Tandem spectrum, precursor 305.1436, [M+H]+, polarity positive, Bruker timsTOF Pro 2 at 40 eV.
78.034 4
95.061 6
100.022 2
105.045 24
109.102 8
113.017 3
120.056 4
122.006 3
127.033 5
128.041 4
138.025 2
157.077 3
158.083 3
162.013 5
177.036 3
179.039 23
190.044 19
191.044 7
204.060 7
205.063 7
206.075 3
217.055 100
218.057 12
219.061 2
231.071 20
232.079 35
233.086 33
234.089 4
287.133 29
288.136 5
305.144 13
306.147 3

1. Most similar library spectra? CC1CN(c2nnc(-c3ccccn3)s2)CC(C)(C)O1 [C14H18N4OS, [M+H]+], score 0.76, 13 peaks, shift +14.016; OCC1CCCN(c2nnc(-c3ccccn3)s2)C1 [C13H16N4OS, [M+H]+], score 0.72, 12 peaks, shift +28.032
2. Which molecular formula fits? C15H20N4OS
3. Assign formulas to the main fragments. 287.133 C15H19N4S+, 233.086 C11H13N4S+, 231.071 C11H11N4S+, 217.055 C10H9N4S+, 179.039 C7H7N4S+
4. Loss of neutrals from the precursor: H2O (water) to 287.133
5. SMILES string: n1ccccc1-c1nnc(N2CC(C)(C)OC(C)(C)C2)s1
